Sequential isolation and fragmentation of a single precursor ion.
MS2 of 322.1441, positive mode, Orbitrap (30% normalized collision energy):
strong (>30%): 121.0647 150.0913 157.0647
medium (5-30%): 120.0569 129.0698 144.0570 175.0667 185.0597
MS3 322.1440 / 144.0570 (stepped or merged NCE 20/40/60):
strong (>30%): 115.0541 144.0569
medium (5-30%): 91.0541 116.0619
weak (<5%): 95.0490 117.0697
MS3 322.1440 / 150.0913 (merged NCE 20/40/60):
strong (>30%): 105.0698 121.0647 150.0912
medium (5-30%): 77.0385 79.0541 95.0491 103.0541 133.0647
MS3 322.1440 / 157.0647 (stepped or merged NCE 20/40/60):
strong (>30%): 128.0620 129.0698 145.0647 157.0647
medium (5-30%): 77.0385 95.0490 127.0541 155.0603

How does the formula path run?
C20H20NO3+, minus C10H12NO2 gives C10H8O+
C20H20NO3+, minus C11H8O2 gives C9H12NO+
C20H20NO3+, minus C9H11NO2 gives C11H9O+
Question: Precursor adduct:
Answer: [M+H]+
Question: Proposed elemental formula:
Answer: C20H19NO3
Question: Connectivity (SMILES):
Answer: O=C(COc1ccc2ccccc2c1)NCCc1cccc(O)c1
